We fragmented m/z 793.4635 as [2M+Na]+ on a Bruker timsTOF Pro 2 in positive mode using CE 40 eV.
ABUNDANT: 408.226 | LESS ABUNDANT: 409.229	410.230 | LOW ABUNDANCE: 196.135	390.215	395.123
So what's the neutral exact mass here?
385.2365
State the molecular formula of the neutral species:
C22H31N3O3
Formula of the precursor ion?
C44H62N6NaO6+
Substructures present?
amide, lactam, benzene ring
Annotation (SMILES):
CC(C)CC(C(=O)Nc1cccc(CN2CCCC2=O)c1)N1CCCCC1=O
Putative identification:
4-methyl-2-(2-oxopiperidin-1-yl)-N-{3-[(2-oxopyrrolidin-1-yl)methyl]phenyl}pentanamide
